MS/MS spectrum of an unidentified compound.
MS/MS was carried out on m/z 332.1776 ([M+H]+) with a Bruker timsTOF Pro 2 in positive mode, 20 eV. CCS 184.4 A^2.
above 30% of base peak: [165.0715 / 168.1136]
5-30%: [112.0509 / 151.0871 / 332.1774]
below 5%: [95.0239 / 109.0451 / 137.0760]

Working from [M+H]+: M = 332.1776 - 1.0073 = 331.1703 Da.
formula_candidates=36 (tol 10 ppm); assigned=C18H22FN3O2; error=+2.2 ppm; rdbe=9
Interpreting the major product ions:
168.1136 C8H14N3O+, loss of C10H9FO
165.0715 C10H10FO+, loss of C8H13N3O
151.0871 C8H11N2O+, loss of C10H12FNO
112.0509 C4H6N3O+, loss of C14H17FO
109.0451 C7H6F+, loss of C11H17N3O2; fluorobenzyl
Answer: C18H22FN3O2, CC(C)(C)n1cc(C(=O)NC2CCCOc3ccc(F)cc32)cn1
